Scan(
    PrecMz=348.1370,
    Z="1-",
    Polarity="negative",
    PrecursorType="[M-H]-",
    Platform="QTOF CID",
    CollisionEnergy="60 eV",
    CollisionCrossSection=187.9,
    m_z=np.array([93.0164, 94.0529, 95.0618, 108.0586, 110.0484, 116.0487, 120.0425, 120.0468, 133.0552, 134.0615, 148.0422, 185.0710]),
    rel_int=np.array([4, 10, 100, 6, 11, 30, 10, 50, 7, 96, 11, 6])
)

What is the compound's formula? C17H23N3O3S. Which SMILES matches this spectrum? Cc1nc(S(=O)(=O)Cc2ccc(C(N)=O)cc2)n(CC(C)C)c1C.
